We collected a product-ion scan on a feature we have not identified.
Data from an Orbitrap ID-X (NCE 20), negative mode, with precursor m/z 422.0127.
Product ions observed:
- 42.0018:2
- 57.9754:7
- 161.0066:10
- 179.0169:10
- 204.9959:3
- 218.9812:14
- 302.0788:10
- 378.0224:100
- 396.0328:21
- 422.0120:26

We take [M-H]-, so the intact neutral weighs 422.0127 + 1.0073 = 423.0200 Da.
Against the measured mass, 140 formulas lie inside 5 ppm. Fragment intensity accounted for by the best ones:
C22H11F2NO2S2 +0.1 ppm, 87%
C13H13F3N5O2PS2 -0.1 ppm, 87%
C14H19Cl2F3NO2PS -0.8 ppm, 87%
C19H12F3NO3S2 -2.6 ppm, 87%
Tied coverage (C19H12F3NO3S2 / C22H11F2NO2S2). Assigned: C19H12F3NO3S2 | -2.6 ppm | RDBE 13
Major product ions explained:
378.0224 C18H11F3NOS2-, loss of carbon dioxide (CO2)
302.0788 C17H11F3NO-, loss of C2O2S2
179.0169 C9H7O2S-, loss of C10H4F3NOS
161.0066 C9H5OS-, loss of C10H6F3NO2S
57.9754 CNS-, loss of C18H11F3O3S
Annotated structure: CY-09 (C19H12F3NO3S2), O=C(O)c1ccc(C=C2SC(=S)N(Cc3cccc(C(F)(F)F)c3)C2=O)cc1
